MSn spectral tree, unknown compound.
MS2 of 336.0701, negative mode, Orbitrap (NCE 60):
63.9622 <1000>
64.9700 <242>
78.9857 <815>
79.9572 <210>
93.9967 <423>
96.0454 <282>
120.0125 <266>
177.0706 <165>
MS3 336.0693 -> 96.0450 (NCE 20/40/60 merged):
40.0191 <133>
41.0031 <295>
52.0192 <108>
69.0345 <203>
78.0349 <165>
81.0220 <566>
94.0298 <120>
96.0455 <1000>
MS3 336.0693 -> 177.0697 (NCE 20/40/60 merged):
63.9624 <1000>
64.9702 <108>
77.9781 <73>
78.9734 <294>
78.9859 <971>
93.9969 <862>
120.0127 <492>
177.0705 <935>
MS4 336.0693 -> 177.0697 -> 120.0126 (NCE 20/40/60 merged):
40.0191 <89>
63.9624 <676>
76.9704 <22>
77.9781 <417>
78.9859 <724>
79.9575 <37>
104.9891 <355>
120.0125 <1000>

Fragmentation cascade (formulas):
C11H18N3O5S2- -(C6H12N2O4S2)-> C5H6NO-
C11H18N3O5S2- -(C5H5NO3S)-> C6H13N2O2S- -(C3H7N)-> C3H6NO2S-
adduct	[M-H]-
formula	C11H19N3O5S2
smiles	Cc1cc(CS(=O)(=O)N2CCN(S(C)(=O)=O)C(C)C2)on1
